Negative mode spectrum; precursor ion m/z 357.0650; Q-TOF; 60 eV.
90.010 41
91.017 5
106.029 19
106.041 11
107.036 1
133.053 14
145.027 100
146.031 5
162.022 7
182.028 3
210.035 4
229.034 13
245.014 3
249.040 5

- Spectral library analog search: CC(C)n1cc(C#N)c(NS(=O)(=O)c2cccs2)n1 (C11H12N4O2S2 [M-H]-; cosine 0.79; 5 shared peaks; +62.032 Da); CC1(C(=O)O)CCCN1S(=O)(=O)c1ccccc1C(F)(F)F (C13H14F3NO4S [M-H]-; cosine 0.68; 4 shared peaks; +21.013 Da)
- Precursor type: [M-H]-
- Candidate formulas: C12H7F5N8 (+2.5 ppm), C14H13F3N4O2S (+3.2 ppm), C14H10F4N4O3 (+9.4 ppm); 136 CHNOPSFCl formulas within 10 ppm
- Identify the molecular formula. C14H13F3N4O2S
- Annotated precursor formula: C14H12F3N4O2S-
- Write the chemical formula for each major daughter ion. 145.027 C7H4F3-, 133.053 C6H5N4-, 90.010 C4N3-
- Deduced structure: CC(C)n1cc(C#N)c(NS(=O)(=O)c2ccccc2C(F)(F)F)n1
